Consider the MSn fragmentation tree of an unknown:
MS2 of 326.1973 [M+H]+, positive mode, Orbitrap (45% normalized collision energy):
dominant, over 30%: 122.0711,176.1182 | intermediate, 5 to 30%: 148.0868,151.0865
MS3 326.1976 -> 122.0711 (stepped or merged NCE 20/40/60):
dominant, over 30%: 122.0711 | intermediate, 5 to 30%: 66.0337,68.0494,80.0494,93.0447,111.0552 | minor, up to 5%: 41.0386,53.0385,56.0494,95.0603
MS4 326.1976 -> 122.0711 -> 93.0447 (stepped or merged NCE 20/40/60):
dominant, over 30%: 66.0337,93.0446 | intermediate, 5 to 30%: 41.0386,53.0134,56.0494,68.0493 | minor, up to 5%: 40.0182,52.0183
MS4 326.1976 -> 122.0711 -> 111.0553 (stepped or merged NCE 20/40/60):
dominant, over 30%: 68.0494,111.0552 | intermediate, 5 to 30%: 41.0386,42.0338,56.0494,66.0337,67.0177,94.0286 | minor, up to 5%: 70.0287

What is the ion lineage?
C18H24N5O+ -(C12H16N2O)-> C6H8N3+ -(CH3N)-> C5H5N2+
{"formula": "C18H23N5O", "smiles": "Cc1ccnc(N2CCC(n3nc4c(cc3=O)CCCC4)CC2)n1"}
